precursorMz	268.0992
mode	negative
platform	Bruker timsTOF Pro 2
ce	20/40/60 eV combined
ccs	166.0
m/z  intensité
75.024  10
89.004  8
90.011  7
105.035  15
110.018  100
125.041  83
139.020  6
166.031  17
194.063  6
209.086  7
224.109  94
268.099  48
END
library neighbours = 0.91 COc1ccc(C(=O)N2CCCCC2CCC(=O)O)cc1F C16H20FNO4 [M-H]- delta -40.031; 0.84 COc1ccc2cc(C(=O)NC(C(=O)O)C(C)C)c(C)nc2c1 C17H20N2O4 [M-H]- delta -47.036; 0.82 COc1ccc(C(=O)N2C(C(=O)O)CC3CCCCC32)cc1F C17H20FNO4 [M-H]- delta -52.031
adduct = [M-H]-
formula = C13H16FNO4
precursor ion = C13H15FNO4-
fragments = 224.109 C12H15FNO2-; 125.041 C7H6FO-; 110.018 C6H3FO-
groups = carboxylic acid, amide, methoxy, benzene ring, aryl fluoride
smiles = COc1ccc(C(=O)NC(C(=O)O)C(C)C)cc1F
